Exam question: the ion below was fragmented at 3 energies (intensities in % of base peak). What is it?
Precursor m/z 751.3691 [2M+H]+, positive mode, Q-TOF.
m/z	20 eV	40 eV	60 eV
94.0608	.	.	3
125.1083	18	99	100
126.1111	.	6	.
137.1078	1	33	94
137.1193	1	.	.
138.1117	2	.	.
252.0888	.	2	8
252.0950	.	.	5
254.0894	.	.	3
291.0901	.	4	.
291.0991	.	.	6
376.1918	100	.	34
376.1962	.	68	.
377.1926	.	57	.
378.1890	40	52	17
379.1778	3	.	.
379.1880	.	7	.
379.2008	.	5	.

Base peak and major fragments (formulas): 137.1078 C8H13N2+; 125.1083 C7H13N2+
Give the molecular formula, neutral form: C19H26ClN5O
Identified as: 3-chloro-N-[(1-ethyl-3,5-dimethyl-1H-pyrazol-4-yl)methyl]-5-(piperidine-1-carbonyl)pyridin-2-amine
Elucidated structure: CCn1nc(C)c(CNc2ncc(C(=O)N3CCCCC3)cc2Cl)c1C
